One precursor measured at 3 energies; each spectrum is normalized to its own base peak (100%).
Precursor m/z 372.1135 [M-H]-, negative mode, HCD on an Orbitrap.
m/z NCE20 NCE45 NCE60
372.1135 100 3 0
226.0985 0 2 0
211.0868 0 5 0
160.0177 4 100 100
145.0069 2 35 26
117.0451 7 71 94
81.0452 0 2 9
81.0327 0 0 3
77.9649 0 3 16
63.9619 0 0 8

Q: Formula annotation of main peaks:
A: 117.0451 C7H5N2-; 77.9649 NO2S-
Q: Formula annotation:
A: C17H19N5O3S
Q: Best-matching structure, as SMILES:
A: C(#N)c1cccc(NC(=O)C2CCN(S(=O)(=O)c3cn(C)cn3)CC2)c1
